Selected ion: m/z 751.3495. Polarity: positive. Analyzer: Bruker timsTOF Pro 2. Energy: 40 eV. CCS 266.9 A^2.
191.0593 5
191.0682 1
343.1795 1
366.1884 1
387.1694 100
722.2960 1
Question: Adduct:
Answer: [2M+Na]+
Question: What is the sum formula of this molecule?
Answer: C19H25FN2O4
Question: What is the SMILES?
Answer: CC(=O)Nc1ccc(F)c(NC(=O)C(C)(CC(=O)O)C2CCCCC2)c1
Question: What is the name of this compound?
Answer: 3-cyclohexyl-3-[(5-acetamido-2-fluorophenyl)carbamoyl]-3-methylpropanoic acid
